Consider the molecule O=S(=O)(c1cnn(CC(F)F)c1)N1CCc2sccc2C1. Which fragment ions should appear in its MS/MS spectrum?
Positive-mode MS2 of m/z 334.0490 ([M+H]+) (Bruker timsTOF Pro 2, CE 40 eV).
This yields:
92.0311 [17%]
111.0268 [13%]
123.0269 [3%]
132.0497 [6%]
138.0374 [4%]
145.0575 [5%]
147.0378 [3%]
195.0038 [100%]
224.0308 [5%]
CCS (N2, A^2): 168.4
